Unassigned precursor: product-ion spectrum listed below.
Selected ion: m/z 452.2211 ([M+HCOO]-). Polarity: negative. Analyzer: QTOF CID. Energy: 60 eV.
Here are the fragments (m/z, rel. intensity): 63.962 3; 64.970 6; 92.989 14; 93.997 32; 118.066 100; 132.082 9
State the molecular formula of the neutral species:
C21H33N3O3S
Identity:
3-({4-[(methylsulfamoyl)methyl]phenyl}methyl)-1-{spiro[5.5]undecan-3-yl}urea
Predicted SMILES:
CNS(=O)(=O)Cc1ccc(CNC(=O)NC2CCC3(CCCCC3)CC2)cc1
